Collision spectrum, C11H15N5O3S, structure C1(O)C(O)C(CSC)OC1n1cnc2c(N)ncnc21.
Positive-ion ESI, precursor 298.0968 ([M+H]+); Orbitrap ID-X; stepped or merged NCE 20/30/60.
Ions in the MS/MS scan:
strong (>30%): 136.062 [C5H6N5+]
medium (5-30%): 61.010 [C2H5S+] 298.097 [C11H16N5O3S+]
weak (<5%): 75.026 [C3H7S+] 119.035 [C5H3N4+] 137.046 145.032 [C6H9O2S+] 163.042 [C6H11O3S+]
